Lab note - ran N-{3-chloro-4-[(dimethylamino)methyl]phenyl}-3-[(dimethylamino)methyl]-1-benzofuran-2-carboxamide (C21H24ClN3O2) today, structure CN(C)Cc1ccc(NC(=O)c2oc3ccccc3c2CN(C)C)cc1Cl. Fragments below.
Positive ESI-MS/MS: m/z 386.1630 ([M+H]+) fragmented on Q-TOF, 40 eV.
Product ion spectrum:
159.0451(100.0)[C10H7O2+] 296.0476(60.9)[C17H11ClNO2+] 261.0786(57.1) 260.0715(31.9)[C17H10NO2+] 298.0502(30.0) 202.0864(25.6)[C12H12NO2+] 253.0417(23.0) 268.0533(22.6)[C16H11ClNO+] 270.0605(14.9) 255.0480(14.2) 180.0214(9.5)[C9H7ClNO+] 299.0479(5.3)
Ion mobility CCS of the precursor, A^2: 204.0
